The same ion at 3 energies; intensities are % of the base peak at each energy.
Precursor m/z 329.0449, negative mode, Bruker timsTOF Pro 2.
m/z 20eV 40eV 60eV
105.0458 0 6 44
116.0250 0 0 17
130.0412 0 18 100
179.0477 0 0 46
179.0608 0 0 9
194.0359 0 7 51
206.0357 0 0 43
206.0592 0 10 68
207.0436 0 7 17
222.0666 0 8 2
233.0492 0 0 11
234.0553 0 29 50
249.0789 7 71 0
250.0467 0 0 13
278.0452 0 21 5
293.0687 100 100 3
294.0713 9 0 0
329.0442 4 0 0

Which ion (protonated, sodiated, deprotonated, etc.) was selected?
[M-H]-
Fragment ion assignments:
293.0687 C15H9N4O3-; 278.0452 C14H6N4O3-; 249.0789 C14H9N4O-; 105.0458 C6H5N2-
State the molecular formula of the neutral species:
C15H11ClN4O3
Identity:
2-[1-chloro-2-(1-methyl-1H-imidazol-4-yl)ethenyl]-4-oxo-3,4-dihydroquinazoline-7-carboxylic acid
Predicted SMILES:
Cn1cnc(C=C(Cl)c2nc3cc(C(=O)O)ccc3c(=O)[nH]2)c1
